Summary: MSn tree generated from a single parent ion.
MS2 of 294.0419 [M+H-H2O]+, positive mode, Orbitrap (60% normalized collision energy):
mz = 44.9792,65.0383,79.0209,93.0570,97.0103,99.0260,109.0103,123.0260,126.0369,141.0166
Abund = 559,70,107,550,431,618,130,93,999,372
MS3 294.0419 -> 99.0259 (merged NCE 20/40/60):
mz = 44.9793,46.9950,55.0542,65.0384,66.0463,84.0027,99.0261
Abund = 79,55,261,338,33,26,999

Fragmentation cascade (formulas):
C14H13FNOS2+ -(C9H6FNOS)-> C5H7S+
What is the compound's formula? C14H14FNO2S2
Best-matching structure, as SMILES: O=C(CSc1ccc(F)cc1)NCC(O)c1ccsc1
